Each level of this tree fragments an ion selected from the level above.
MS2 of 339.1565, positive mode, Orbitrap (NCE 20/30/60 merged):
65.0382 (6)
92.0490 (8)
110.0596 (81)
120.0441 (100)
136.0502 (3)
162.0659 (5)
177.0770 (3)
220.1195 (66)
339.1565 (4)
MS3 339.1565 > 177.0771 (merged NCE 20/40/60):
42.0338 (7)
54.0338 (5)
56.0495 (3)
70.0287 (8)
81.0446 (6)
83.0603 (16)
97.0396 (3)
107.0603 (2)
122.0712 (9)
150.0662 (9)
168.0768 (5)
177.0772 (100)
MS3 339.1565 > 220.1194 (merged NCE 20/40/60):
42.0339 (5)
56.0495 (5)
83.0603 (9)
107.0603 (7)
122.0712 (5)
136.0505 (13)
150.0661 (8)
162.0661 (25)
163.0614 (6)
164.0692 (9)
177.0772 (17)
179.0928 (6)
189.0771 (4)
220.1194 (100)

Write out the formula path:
C17H19N6O2+ -(C9H10N2O)-> C8H9N4O+
C17H19N6O2+ -(C7H5NO)-> C10H14N5O+
{"adduct": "[M+H]+", "formula": "C17H18N6O2", "smiles": "Cc1noc2ncnc(N3CCN(C(=O)Cc4ccccn4)CC3)c12"}
